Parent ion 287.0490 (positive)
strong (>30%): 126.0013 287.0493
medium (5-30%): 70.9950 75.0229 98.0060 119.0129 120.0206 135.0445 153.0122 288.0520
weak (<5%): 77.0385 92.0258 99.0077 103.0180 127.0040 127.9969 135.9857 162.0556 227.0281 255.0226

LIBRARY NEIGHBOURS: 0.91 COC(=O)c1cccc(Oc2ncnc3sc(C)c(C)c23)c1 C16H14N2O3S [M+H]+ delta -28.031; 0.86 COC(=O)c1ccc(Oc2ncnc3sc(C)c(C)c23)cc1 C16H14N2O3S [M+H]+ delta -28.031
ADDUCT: [M+H]+
CANDIDATE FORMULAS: C14H10N2O3S (+1.8 ppm), C10H9F2N4O2P (-4.9 ppm), C8H12F2N2O5S (-6.2 ppm); 52 CHNOPSFCl formulas within 10 ppm
FORMULA: C14H10N2O3S
PRECURSOR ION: C14H11N2O3S+
SMILES: s1ccc2ncnc(Oc3cccc(C(=O)OC)c3)c12
INSTRUMENT: Bruker timsTOF Pro 2
COLLISION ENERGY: stepped 20/40/60 eV
CCS: 167.4
